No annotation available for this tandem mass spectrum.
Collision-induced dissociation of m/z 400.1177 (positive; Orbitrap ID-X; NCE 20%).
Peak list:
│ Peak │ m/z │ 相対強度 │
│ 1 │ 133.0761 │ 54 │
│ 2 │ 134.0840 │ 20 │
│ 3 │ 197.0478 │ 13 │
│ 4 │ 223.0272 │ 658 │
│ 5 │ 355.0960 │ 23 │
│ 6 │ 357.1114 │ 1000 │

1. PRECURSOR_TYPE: [M+H]+
2. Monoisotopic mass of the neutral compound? 399.1098
3. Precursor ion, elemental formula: C19H19ClN5O3+
4. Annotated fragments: 357.1114 C18H18ClN4O2+; 223.0272 C10H8ClN2O2+; 133.0761 C8H9N2+
5. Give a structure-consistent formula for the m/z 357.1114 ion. C18H18ClN4O2+
6. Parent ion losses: CHNO (isocyanic acid) to 357.1114
7. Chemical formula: C19H18ClN5O3
8. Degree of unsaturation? 13
9. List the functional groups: amide; urea; benzene ring; aryl chloride
10. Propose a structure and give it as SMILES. NC(=O)N1CCc2cc(NC(=O)c3cc(N4CCNC4=O)ccc3Cl)ccc21
